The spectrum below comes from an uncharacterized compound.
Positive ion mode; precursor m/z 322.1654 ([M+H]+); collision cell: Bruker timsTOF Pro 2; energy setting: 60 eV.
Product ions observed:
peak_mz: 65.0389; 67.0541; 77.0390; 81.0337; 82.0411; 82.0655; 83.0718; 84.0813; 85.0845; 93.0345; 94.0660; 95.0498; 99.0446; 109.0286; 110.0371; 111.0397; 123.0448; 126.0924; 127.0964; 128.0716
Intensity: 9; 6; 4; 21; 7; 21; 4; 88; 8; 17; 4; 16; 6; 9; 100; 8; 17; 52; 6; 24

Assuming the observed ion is [M+H]+, M is 322.1654 - 1.0073 = 321.1581 Da.
Searched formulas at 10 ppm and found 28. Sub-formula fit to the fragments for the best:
C10H23N7O3S -0.6 ppm, 94%
C17H23NO5 +1.6 ppm, 94%
C11H24N5O4P +4.8 ppm, 94%
C15H20FN5O2 -6.2 ppm, 94%
C13H19N7O3 +9.9 ppm, 94%
Explained-intensity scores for C17H23NO5 and C13H19N7O3 are indistinguishable; the molecular formula is C17H23NO5 (+1.6 ppm, RDBE 7).
Peak-by-peak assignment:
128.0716 C6H10NO2+, loss of C11H14O3
126.0924 C7H12NO+, loss of C10H12O4
110.0371 C6H6O2+, loss of C11H18NO3
84.0813 C5H10N+, loss of C12H14O5; tetrahydropyridinium (piperidine type)
81.0337 C5H5O+, loss of C12H19NO4
Substructure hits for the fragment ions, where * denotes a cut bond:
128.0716 *N1CCCC(C(=O)O)C1
126.0924 *CC(=O)N1CCCC(*)C1
110.0371 *Oc1ccc(O*)cc1
84.0813 *C1CCCN(*)C1
Solution: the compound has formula C17H23NO5 and SMILES CCCOc1ccc(OCC(=O)N2CCCC(C(=O)O)C2)cc1.
